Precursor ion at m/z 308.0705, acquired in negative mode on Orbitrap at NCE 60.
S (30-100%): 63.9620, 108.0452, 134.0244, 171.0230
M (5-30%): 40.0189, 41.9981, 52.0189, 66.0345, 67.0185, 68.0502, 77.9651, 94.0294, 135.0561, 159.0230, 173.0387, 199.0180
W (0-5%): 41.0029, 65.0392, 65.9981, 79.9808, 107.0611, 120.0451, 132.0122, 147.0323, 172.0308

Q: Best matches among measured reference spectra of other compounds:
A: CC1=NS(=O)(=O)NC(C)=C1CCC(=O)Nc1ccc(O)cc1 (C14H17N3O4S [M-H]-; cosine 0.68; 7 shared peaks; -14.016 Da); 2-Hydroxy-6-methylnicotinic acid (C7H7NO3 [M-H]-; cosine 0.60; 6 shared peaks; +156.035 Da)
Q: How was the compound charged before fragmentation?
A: [M-H]-
Q: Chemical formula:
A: C13H15N3O4S
Q: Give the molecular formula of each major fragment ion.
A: 171.0230 C6H7N2O2S-; 108.0452 C6H6NO-; 63.9620 O2S-
Q: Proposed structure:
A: CC1=NS(=O)(=O)NC(C)=C1CC(=O)Nc1cccc(O)c1
